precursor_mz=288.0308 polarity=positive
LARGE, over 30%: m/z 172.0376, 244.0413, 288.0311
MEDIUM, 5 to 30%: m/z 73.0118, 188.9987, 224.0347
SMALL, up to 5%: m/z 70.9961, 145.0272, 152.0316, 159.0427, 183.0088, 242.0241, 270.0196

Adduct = [M+H]+
Candidate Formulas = C7H12ClFN3O4P (-1.0 ppm), C12H8F3NO2S (+2.6 ppm), C10H11ClN3O3P (+3.0 ppm), C12H11F2NOS2 (-5.2 ppm), C15H7F2NOS (+6.6 ppm); 43 CHNOPSFCl formulas within 10 ppm
Formula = C12H8F3NO2S
Smiles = Cc1nc(-c2ccc(C(F)(F)F)cc2)sc1C(=O)O
Instrument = Bruker timsTOF Pro 2
Collision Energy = 40 eV
Ccs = 160.1
